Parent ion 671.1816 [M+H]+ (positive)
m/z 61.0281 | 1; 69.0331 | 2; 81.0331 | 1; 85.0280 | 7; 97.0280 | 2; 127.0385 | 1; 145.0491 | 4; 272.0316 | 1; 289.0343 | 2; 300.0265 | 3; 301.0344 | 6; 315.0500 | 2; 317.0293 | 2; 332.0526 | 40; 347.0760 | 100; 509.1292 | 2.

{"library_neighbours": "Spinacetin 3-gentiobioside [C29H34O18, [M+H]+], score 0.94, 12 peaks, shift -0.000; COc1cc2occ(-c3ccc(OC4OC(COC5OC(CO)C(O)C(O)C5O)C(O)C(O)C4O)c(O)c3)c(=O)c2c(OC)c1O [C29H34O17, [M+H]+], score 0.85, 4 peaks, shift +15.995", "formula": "C29H34O18", "fragments": "347.0760 C17H15O8+; 332.0526 C16H12O8+; 85.0280 C4H5O2+", "np_class": "Shikimates and Phenylpropanoids / Flavonoids", "groups": "phenol; alcohol; methoxy; glycoside; benzene ring", "name": "Limocitrin 3-O-sophoroside", "smiles": "COc1cc(-c2oc3c(OC)c(O)cc(O)c3c(=O)c2OC2OC(CO)C(O)C(O)C2OC2OC(CO)C(O)C(O)C2O)ccc1O", "reported_from": "Paeonia tenuifolia", "instrument": "Orbitrap ID-X", "collision_energy": "stepped or merged NCE 15/20/60"}
